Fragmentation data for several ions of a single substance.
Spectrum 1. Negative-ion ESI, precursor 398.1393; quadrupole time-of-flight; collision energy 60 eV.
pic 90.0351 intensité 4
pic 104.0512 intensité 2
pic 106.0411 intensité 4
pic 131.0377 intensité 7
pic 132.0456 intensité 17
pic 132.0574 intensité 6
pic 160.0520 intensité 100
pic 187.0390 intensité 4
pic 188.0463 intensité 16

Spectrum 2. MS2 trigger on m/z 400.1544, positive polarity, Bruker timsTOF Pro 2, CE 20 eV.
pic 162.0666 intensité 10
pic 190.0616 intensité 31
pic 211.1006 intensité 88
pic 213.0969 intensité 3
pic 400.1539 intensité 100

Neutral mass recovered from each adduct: 399.1466 from 398.1393 as [M-H]-, 399.1471 from 400.1544 as [M+H]+.
Formula: C20H22ClN5O2
Fragments: from the [M-H]- precursor, 188.0463 C9H6N3O2-; 160.0520 C8H6N3O-; 132.0574 C7H6N3-; 106.0411 C5H4N3-; 90.0351 C6H4N-
Name: 6-{2-[4-(2-chlorophenyl)-1,4-diazepan-1-yl]-2-oxoethyl}-5-methyl-4H,7H-pyrazolo[1,5-a]pyrimidin-7-one
Smiles: C(C(=O)N1CCCN(c2ccccc2Cl)CC1)c1c(C)[nH]c2ccnn2c1=O
